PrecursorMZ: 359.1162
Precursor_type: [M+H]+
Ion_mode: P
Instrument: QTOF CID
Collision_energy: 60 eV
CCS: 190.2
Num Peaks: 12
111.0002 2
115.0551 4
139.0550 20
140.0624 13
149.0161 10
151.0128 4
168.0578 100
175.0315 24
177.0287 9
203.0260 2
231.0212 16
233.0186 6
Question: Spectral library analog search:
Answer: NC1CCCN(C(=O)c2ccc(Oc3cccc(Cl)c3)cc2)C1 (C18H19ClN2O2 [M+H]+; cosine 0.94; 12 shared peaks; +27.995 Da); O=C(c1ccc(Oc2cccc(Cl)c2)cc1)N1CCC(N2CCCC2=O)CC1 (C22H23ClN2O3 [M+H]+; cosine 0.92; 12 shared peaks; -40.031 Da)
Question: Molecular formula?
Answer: C19H19ClN2O3
Question: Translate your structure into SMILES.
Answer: NC(=O)CC1CCN(C(=O)c2ccc(Oc3cccc(Cl)c3)cc2)C1
